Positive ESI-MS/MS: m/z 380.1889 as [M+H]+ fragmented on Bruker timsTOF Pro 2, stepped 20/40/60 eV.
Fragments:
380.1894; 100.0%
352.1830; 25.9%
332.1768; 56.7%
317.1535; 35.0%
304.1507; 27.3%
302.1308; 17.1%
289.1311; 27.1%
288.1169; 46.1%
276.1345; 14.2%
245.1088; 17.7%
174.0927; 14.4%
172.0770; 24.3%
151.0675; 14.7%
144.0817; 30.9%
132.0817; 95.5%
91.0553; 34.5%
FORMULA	C21H22FN5O
RDBE	13
GROUPS	amide; aniline nitrogen; benzene ring; aryl fluoride
SMILES	Cc1ccc(-n2nnc(C(=O)N3CCCN(C)c4ccc(F)cc43)c2C)cc1
